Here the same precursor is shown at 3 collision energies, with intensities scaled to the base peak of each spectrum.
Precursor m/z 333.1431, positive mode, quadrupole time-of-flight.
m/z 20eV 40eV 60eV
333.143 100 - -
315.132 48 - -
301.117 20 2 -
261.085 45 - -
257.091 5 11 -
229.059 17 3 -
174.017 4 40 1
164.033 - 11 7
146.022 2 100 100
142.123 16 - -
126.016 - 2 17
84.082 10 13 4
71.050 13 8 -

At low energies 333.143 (C15H20F3N2O3+) dominates the spectrum; 146.022 (C6H3F3N+) does so at high energies.
Adduct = [M+H]+
Fragments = 315.132 C15H18F3N2O2+, 301.117 C14H16F3N2O2+, 261.085 C11H12F3N2O2+, 257.091 C12H12F3N2O+, 229.059 C10H8F3N2O+, 174.017 C7H3F3NO+, 146.022 C6H3F3N+, 142.123 C8H16NO+
Formula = C15H19F3N2O3
Smiles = COCC1CN(C(=O)c2ccc(C(F)(F)F)cn2)CC(C)(C)O1
Name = 6-(methoxymethyl)-2,2-dimethyl-4-[5-(trifluoromethyl)pyridine-2-carbonyl]morpholine
